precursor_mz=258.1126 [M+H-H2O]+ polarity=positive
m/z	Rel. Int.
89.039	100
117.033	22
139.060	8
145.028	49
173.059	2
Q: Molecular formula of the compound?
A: C15H17NO4
Q: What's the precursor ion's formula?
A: C15H16NO3+
Q: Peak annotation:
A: 145.028 C9H5O2+, 117.033 C8H5O+, 89.039 C7H5+
Q: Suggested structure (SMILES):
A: CCC(C)(CC(=O)O)NC(=O)c1coc2ccccc12
Q: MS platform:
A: Bruker timsTOF Pro 2
Q: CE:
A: 60 eV
Q: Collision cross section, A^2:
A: 155.9
